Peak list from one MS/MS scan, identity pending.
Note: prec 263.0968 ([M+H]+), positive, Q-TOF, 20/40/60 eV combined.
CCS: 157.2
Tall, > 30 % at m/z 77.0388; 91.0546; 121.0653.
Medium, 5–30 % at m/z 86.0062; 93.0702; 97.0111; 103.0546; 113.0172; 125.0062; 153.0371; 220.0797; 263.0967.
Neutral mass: 262.0888. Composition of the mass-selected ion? C12H15N4OS+. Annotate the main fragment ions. 121.0653 C8H9O+, 103.0546 C8H7+, 93.0702 C7H9+, 91.0546 C7H7+, 77.0388 C6H5+. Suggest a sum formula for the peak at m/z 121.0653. C8H9O+. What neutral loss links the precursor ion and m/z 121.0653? C4H6N4S. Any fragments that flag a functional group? 77.0388 = phenyl. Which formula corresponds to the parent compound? C12H14N4OS. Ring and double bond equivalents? 8. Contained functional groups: thioether, benzene ring. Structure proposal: c1ccc(OCCSc2nnnn2C2CC2)cc1. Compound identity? 1-cyclopropyl-5-[(2-phenoxyethyl)sulfanyl]-1H-1,2,3,4-tetrazole.
